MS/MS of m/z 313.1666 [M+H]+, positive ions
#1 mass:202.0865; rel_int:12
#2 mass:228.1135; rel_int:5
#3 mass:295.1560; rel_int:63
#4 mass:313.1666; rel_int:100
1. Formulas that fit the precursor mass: C17H20N4O2 (+2.2 ppm), C16H25ClN2O2 (-3.6 ppm), C14H24ClF3N2 (+4.2 ppm), C13H28O6S (-4.3 ppm); 16 CHNOPSFCl formulas within 5 ppm
2. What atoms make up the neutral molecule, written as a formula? C17H20N4O2
3. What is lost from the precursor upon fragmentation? H2O (water) to 295.1560
4. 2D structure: [nH]1nc(NC(=O)c2ccc(CN3CCCC3=O)cc2)c(C)c1C
5. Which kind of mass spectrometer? Orbitrap ID-X
6. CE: 20% (normalized)
